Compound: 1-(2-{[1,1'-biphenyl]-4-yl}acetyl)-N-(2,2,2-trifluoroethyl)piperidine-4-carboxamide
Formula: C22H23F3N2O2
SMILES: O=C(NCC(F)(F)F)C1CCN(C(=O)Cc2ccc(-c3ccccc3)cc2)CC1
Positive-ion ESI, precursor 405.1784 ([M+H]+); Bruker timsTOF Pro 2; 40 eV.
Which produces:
Big peaks (above 30% of base peak) at m/z 211.1055 [C8H14F3N2O+]; 167.0861; 112.0764 [C6H10NO+].
Mid-size peaks (5-30%) at m/z 84.0810 [C5H10N+].
CCS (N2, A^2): 201.2
